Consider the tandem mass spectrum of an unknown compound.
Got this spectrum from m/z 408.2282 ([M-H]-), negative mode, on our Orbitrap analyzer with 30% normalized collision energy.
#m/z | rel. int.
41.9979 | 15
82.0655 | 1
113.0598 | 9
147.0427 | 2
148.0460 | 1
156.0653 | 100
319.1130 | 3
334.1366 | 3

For [M-H]- the neutral molecule weighs 408.2282 + 1.0073 = 409.2355.
Mass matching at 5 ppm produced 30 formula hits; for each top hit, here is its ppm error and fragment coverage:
C16H35N5O5S -1.0 ppm, 94%
C14H29F2N9O3 -1.6 ppm, 95%
C24H31N3O3 -2.6 ppm, 94%
C15H33FN7O3P -2.9 ppm, 95%
Tie-break: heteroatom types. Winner C24H31N3O3 (-2.6 ppm, RDBE 11); runner-up C14H29F2N9O3 needs more element kinds.
So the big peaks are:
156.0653 C7H10NO3-, loss of C17H20N2
113.0598 C6H9O2-, loss of C18H21N3O
41.9979 CNO-, loss of C23H30N2O2; cyanate
Compound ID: rac-(2S,3R)-2-[(4-benzhydrylpiperazine-1-carbonyl)amino]-3-methyl-pentanoic acid; molecular formula C24H31N3O3; SMILES CCC(C)C(NC(=O)N1CCN(C(c2ccccc2)c2ccccc2)CC1)C(=O)O
